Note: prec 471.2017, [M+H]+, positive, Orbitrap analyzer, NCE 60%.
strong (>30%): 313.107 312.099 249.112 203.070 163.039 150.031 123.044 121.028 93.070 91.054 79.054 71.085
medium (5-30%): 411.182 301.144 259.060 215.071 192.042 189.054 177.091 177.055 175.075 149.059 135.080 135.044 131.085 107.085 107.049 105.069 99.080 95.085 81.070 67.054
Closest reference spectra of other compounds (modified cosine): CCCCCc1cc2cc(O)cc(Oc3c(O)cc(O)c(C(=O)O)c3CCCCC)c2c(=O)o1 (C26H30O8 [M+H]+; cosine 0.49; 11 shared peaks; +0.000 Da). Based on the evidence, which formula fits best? C26H30O8. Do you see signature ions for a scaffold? 91.054 = benzyl/tropylium. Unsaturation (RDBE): 12. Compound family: Depsides and depsidones. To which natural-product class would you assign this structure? Polyketides / Aromatic polyketides. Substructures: carboxylic acid, lactone, ketone, phenol, benzene ring. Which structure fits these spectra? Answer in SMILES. CCCCCC(=O)Cc1cc(O)cc2c1C(=O)Oc1cc(O)c(C(=O)O)c(CCCCC)c1O2. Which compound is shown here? Physodic acid.
